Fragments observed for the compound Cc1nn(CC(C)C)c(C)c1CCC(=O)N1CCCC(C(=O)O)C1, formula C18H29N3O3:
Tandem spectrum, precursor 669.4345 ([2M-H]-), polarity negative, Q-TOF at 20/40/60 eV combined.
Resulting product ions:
128.0719 14 C6H10NO2-
222.1601 3 C12H20N3O-
290.2233 15 C17H28N3O-
334.2133 100 C18H28N3O3-
